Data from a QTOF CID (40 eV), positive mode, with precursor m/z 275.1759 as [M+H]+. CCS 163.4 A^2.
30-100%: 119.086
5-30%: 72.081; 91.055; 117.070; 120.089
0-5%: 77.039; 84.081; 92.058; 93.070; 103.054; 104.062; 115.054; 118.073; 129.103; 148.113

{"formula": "C16H22N2O2", "name": "5,5-dimethyl-4-[2-(2-methylphenyl)propanoyl]piperazin-2-one", "smiles": "Cc1ccccc1C(C)C(=O)N1CC(=O)NCC1(C)C"}
